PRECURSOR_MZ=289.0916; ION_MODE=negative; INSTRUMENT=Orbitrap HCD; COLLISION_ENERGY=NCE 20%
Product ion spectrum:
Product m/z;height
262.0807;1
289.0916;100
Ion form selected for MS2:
[M-H]-
Chemical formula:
C11H13F3N4O2
What's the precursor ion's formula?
C11H12F3N4O2-
Which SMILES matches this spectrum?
N(C(=O)C1CCCC(=O)N1)c1cnn(CC(F)(F)F)c1
